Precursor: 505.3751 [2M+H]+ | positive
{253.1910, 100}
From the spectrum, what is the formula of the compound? C14H24N2O2
Instrument: Bruker timsTOF Pro 2
CE: 20 eV
CCS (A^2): 229.5
